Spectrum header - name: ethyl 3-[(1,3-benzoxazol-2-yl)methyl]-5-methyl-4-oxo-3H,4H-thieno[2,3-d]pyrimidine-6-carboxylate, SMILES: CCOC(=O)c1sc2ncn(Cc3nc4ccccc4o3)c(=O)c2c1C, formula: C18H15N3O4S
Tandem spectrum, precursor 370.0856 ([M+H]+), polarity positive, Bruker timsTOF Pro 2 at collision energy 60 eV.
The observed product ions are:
m/z,intensity
77.039,39.6
91.054,8.5
102.034,17.1
104.050,67.0
105.034,2.9
130.040,3.5
132.045,100.0
193.007,3.4
CCS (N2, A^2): 189.1
